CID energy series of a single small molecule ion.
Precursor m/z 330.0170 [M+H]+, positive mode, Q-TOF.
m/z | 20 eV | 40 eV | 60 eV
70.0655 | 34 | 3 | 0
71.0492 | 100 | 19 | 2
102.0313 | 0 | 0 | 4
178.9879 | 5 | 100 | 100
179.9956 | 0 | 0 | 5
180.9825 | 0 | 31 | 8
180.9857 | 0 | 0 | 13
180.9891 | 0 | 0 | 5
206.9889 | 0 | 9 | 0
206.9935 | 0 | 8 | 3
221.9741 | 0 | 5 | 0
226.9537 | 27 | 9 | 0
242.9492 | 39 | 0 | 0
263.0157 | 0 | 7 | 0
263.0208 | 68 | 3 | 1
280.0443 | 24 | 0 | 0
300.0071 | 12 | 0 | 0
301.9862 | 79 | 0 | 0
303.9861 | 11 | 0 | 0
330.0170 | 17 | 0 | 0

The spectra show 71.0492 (C4H7O+) as the strongest signal at low energy, with 178.9879 (C7H3ClF3+) taking its place at high energy.
Q: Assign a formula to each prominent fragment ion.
301.9862 C9H8ClF3NO3S+; 300.0071 C10H10ClF3NO2S+; 263.0208 C10H8F3NO2S+; 242.9492 C7H3ClF3O2S+; 226.9537 C7H3ClF3OS+; 178.9879 C7H3ClF3+; 71.0492 C4H7O+; 70.0655 C4H8N+
Formula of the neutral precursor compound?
C11H11ClF3NO3S
Q: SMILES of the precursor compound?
O=S(=O)(NC1CCOC1)c1ccc(Cl)c(C(F)(F)F)c1
Give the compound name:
4-chloro-N-(oxolan-3-yl)-3-(trifluoromethyl)benzene-1-sulfonamide
